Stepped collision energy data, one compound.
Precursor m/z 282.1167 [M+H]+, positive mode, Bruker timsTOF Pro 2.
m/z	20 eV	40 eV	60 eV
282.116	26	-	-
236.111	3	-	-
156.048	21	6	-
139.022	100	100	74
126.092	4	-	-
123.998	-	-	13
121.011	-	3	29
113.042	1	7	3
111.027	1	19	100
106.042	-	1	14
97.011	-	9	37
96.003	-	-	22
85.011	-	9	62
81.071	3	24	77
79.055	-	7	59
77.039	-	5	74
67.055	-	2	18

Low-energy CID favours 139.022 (C7H7OS+), whereas high-energy CID favours 111.027 (C6H7S+).
- Candidate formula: C14H19NO3S
- SMILES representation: CCc1ccsc1C(=O)NC1CCC(C(=O)O)CC1
- Library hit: 4-(3-ethylthiophene-2-amido)cyclohexane-1-carboxylic acid
